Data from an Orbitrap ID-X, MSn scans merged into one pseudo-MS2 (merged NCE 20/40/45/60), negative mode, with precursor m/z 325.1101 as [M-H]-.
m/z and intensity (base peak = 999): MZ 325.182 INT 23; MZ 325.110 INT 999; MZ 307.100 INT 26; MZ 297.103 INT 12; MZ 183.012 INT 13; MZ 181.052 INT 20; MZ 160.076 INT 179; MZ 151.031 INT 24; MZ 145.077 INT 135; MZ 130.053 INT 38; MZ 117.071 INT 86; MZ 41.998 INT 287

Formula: C19H19ClN2O. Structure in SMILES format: CCC(=NNC(=O)C1CC1c1ccccc1)c1cccc(Cl)c1.
